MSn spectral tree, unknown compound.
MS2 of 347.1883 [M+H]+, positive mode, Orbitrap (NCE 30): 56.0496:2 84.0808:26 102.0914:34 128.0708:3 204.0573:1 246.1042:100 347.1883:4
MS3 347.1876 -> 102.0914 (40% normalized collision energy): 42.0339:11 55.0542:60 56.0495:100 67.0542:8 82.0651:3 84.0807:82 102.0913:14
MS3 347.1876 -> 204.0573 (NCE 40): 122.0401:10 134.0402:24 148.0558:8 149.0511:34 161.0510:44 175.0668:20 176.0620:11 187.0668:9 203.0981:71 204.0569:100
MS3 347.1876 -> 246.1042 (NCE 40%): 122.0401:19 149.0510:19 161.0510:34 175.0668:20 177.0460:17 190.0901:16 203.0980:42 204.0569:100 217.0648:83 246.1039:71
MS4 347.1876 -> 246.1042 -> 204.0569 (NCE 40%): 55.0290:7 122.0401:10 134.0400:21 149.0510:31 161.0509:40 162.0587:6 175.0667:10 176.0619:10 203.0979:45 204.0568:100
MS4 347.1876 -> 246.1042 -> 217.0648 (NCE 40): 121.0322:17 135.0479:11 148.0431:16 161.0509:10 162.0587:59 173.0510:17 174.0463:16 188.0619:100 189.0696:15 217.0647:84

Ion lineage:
C18H24FN4O2+ -(C13H12FN3O)-> C5H12NO+
C18H24FN4O2+ -(C8H17NO)-> C10H7FN3O+
C18H24FN4O2+ -(C5H11NO)-> C13H13FN3O+ -(C3H6)-> C10H7FN3O+
C18H24FN4O2+ -(C5H11NO)-> C13H13FN3O+ -(C2H5)-> C11H8FN3O+
formula: C18H23FN4O2
smiles: CCCc1c(NC(=O)N2CCC(O)CC2)cnn1-c1cccc(F)c1
